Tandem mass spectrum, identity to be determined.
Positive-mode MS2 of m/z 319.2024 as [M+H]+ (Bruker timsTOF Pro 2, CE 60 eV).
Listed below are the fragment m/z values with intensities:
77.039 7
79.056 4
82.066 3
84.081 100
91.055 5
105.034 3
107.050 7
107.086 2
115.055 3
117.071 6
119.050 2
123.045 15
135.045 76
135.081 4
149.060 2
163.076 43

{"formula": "C18H26N2O3", "groups": "amide, secondary amine, benzene ring, piperidine", "smiles": "CNC1CCCN(C(=O)CCc2ccc3c(c2)OCCCO3)C1", "name": "3-(3,4-dihydro-2H-1,5-benzodioxepin-7-yl)-1-[3-(methylamino)piperidin-1-yl]propan-1-one"}
